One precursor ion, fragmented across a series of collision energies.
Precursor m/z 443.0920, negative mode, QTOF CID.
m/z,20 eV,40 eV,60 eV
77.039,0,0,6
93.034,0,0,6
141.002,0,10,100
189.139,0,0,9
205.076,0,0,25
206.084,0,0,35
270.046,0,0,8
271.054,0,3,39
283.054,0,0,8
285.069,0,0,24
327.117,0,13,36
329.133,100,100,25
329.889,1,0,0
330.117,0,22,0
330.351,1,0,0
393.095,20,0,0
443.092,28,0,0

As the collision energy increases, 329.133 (C18H21N2O2S-) gives way to 141.002 (C6H5O2S-) as the dominant ion.
adduct	[M-H]-
formula	C19H22F2N2O4S2
smiles	FC(F)S(=O)(=O)c1ccccc1S(=O)(=O)Nc1cccc2c1CN(CCCC)C2
